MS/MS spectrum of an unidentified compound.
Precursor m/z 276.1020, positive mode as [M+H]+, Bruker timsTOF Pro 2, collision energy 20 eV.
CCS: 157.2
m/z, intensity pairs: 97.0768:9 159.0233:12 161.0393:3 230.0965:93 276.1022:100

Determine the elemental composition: C10H17N3O4S
Assigned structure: Cc1cnn(C)c1S(=O)(=O)NC(C(=O)O)C(C)C
